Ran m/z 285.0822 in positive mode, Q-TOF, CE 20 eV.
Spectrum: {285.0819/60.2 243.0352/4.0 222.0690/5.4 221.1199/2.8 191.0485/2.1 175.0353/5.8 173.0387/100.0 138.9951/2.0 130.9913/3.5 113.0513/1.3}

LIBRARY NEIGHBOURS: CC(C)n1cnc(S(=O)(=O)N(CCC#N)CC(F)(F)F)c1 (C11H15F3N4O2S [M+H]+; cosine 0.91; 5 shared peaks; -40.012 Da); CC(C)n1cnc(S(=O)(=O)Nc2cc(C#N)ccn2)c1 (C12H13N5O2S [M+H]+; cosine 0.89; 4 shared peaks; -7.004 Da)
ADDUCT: [M+H]+
NEUTRAL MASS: 284.0743
CANDIDATE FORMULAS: C11H10F6N2 (+0.4 ppm), C11H13FN4O2S (+2.1 ppm), C14H18ClO2P (+5.7 ppm), C10H15ClF6 (-6.1 ppm), C18H14ClF (-6.6 ppm); 38 CHNOPSFCl formulas within 10 ppm
FORMULA: C11H13FN4O2S
PRECURSOR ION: C11H14FN4O2S+
NEUTRAL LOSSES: C3H6 (propene) to 243.0352
SMILES: CC(C)n1cnc(S(=O)(=O)Nc2ncccc2F)c1
NAME: N-(3-fluoropyridin-2-yl)-1-(propan-2-yl)-1H-imidazole-4-sulfonamide
